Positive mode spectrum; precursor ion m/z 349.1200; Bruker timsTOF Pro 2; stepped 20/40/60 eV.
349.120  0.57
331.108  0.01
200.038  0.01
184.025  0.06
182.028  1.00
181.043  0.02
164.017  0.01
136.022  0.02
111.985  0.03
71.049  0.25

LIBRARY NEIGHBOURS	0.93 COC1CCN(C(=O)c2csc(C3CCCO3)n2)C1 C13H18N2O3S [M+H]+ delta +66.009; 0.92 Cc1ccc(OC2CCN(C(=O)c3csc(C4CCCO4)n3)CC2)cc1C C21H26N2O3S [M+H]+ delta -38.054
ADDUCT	[M+H]+
NEUTRAL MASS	348.1119
CANDIDATE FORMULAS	C15H19F3N2O2S (+2.3 ppm), C14H24ClF3O2S (-3.0 ppm), C15H22F2N2OS2 (-4.1 ppm), C17H20N2O4S (-4.8 ppm), C10H14F2N8O4 (+6.1 ppm); 100 CHNOPSFCl formulas within 10 ppm
FORMULA	C15H19F3N2O2S
FRAGMENTS	182.028 C8H8NO2S+; 111.985 C4H2NOS+; 71.049 C4H7O+
SMILES	O=C(NC(C1CCCC1)C(F)(F)F)c1csc(C2CCCO2)n1
NAME	N-(1-cyclopentyl-2,2,2-trifluoroethyl)-2-(oxolan-2-yl)-1,3-thiazole-4-carboxamide
